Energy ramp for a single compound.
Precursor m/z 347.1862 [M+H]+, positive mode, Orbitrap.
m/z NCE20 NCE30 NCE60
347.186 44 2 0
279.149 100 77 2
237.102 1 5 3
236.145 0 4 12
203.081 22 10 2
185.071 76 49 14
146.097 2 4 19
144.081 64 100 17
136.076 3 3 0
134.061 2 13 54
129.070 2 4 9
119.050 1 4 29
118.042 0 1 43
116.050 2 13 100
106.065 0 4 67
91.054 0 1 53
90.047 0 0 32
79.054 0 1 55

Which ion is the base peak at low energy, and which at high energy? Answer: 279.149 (C18H19N2O+) and 116.050 (C8H6N+), respectively.
{"fragments": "279.149 C18H19N2O+, 185.071 C11H9N2O+, 146.097 C10H12N+, 144.081 C10H10N+, 134.061 C8H8NO+, 119.050 C8H7O+, 118.042 C8H6O+, 116.050 C8H6N+", "formula": "C21H22N4O", "smiles": "c1cc(C=NNC(=O)c2cccc(Cn3cccn3)c2)ccc1C(C)C"}
